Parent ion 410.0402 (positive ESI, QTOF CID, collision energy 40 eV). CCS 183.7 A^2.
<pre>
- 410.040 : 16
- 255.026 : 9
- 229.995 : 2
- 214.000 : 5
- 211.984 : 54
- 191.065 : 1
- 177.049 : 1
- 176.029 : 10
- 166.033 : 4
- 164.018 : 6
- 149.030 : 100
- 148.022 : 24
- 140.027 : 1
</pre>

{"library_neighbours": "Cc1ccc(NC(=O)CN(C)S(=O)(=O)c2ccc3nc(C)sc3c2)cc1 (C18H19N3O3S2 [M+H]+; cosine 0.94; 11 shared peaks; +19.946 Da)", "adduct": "[M+H]+", "candidate_formulas": "C17H16ClN3O3S2 (+1.9 ppm), C17H11Cl2F2N5O (+5.0 ppm), C16H13FN3O5PS (+7.7 ppm), C20H10Cl2FN5 (+7.8 ppm); 244 CHNOPSFCl formulas within 10 ppm", "formula": "C17H16ClN3O3S2", "smiles": "Cc1nc2ccc(S(=O)(=O)N(C)CC(=O)Nc3cccc(Cl)c3)cc2s1"}
